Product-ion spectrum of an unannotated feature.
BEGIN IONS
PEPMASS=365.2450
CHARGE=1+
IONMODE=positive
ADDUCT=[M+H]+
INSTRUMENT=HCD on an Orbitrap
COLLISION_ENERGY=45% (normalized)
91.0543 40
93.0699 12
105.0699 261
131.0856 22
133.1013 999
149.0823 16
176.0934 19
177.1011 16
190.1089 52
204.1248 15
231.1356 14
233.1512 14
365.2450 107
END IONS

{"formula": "C21H28N6", "rdbe": "11", "smiles": "CCc1nnc2cc(N3CCN(Cc4ccc(C(C)C)cc4)CC3)cnn12"}
